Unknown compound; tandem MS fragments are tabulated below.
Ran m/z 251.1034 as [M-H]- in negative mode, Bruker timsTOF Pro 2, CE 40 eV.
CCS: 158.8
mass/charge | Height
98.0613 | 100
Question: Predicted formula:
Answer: C12H16N2O4
Question: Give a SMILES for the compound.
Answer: Cc1noc(C)c1CN(C)C(=O)C1CC1C(=O)O
Question: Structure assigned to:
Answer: 2-{[(3,5-dimethyl-1,2-oxazol-4-yl)methyl](methyl)carbamoyl}cyclopropane-1-carboxylic acid
